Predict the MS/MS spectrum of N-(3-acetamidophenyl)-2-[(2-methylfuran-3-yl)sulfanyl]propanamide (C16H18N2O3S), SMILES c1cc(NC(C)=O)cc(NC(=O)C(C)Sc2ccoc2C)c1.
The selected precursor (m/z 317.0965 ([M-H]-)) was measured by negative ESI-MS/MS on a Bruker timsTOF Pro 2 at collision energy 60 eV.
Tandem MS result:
66.0351: 4%
85.0118: 12%
97.9831: 15%
107.0619: 100%
113.0066: 35%
133.0405: 10%
145.0401: 7%
146.0478: 8%
149.0724: 10%
161.0718: 8%
188.0586: 6%
203.0823: 5%
CCS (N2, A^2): 177.1
